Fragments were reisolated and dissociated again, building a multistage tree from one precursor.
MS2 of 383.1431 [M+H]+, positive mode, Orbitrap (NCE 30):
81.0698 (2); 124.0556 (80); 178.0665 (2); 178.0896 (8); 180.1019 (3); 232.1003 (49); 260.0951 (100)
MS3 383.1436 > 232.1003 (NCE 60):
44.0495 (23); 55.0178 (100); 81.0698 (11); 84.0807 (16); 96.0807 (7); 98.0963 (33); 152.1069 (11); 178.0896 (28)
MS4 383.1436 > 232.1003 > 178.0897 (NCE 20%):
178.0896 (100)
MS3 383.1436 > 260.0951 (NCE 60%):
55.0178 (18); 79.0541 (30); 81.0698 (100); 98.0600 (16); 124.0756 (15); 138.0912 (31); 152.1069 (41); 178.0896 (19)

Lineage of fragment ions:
C18H24FN2O4S+ -(C8H6FNO)-> C10H18NO3S+ -(C3H2O)-> C7H16NO2S+
C18H24FN2O4S+ -(C7H6FN)-> C11H18NO4S+
Formula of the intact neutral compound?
C18H23FN2O4S
Write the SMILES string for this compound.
CS(=O)(=O)CC1CCCN(C(=O)C2CC(=O)N(c3cccc(F)c3)C2)C1
